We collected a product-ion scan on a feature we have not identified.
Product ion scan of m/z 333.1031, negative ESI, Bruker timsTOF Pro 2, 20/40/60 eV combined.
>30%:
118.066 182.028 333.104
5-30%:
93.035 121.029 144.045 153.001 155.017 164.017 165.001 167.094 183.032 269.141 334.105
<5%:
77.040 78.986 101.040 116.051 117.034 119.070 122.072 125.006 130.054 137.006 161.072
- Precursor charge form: [M-H]-
- If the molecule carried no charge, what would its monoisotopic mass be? 334.1100
- Anyone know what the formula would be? C15H18N4O3S
- Enter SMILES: Cc1c(CNC(=O)NC2CS(=O)(=O)c3ccccc32)cnn1C
